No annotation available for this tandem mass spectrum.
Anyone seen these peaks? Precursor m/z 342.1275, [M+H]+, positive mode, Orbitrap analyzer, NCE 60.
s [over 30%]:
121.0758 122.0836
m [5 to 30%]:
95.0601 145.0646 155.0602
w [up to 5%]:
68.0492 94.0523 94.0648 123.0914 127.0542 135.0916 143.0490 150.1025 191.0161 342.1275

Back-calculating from [M+H]+, 342.1275 - 1.0073 yields a neutral mass of 341.1202 Da.
Candidate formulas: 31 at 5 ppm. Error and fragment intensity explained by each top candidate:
C18H19N3O2S +1.2 ppm, 100%
C10H15N9O5 +1.8 ppm, 100%
C15H20FN3O3S -2.1 ppm, 100%
C13H14F3N7O -2.8 ppm, 100%
Although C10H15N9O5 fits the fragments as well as C18H19N3O2S does, the formula is C18H19N3O2S (+1.2 ppm, RDBE 11).
So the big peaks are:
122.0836 C7H10N2+, loss of C11H10NO2S
121.0758 C7H9N2+, loss of C11H11NO2S
95.0601 C5H7N2+, loss of C13H13NO2S
68.0492 C4H6N+, loss of C14H14N2O2S
Annotation: Cc1cnn(CC2CN(S(=O)(=O)c3cccc4ccccc34)C2)c1, C18H19N3O2S
